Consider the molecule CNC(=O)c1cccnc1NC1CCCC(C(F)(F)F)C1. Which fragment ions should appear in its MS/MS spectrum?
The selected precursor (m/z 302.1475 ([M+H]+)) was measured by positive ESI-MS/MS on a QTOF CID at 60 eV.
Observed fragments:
+++ [30-100%] at m/z 93.0450,121.0401.
++ [5-30%] at m/z 91.0546,95.0293,103.0312,109.0451,111.0605,157.0762,169.0762,183.0920,253.0945.
+ [0-5%] at m/z 66.0344,78.0341,83.0296,127.0356,129.0507.
Collision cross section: 168.7
